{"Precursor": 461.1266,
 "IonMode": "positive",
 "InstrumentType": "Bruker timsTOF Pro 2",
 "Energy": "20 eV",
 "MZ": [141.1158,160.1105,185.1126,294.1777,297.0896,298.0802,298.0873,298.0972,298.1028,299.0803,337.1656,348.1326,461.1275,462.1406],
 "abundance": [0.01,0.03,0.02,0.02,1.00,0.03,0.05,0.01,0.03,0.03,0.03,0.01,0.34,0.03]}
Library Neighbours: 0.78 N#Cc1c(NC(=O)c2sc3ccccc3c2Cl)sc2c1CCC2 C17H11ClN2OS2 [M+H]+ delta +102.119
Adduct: [M+K]+
Neutral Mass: 422.1624
Formula: C19H26N4O5S
Fragments: 297.0896 C13H17N2O4S+
Rdbe: 9
Smiles: CC(C)(C)c1nc(CN2CCN(S(=O)(=O)c3ccc4c(c3)OCCO4)CC2)no1
